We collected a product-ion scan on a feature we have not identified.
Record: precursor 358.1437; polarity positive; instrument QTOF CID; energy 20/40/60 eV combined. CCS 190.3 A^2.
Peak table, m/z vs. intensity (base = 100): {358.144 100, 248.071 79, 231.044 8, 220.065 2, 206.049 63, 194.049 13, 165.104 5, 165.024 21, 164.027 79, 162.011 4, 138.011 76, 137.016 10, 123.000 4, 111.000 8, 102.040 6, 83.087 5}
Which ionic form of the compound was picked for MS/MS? [M+H]+. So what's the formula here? C18H20ClN5O. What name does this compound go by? 3-{[4-(4-chlorophenyl)-5-methyl-1H-1,2,3-triazol-1-yl]methyl}-5-cyclohexyl-1,2,4-oxadiazole. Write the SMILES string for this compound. Cc1c(-c2ccc(Cl)cc2)nnn1Cc1noc(C2CCCCC2)n1.
